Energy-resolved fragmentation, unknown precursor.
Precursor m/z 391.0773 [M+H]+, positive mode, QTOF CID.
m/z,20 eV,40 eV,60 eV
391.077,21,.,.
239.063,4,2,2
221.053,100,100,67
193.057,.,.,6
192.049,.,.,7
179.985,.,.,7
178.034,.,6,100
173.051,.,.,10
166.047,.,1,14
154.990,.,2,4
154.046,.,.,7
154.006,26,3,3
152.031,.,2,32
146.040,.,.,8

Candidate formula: C18H13ClF2N4O2
Structure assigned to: N-(4-carbamoyl-3-chlorophenyl)-1-(2,4-difluorophenyl)-5-methyl-1H-pyrazole-3-carboxamide
Molecular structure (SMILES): Cc1cc(C(=O)Nc2ccc(C(N)=O)c(Cl)c2)nn1-c1ccc(F)cc1F
